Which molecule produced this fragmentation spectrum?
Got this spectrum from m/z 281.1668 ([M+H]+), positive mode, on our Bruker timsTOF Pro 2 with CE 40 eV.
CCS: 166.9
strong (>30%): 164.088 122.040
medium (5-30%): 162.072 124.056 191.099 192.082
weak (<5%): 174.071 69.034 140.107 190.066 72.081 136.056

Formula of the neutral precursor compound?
C15H21FN2O2
In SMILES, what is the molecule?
CC(C)(CO)NC(=O)C1CCN(c2ccccc2F)C1
